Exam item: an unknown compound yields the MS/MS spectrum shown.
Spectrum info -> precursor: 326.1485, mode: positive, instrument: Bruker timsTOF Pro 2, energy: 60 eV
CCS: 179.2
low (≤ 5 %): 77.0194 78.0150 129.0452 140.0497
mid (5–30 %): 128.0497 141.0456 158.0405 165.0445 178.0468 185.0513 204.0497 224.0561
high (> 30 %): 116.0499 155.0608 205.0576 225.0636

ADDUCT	[M+H]+
FORMULA	C16H18F3N3O
SMILES	CC(C)(C)NC(=O)CNc1cc(C(F)(F)F)nc2ccccc12
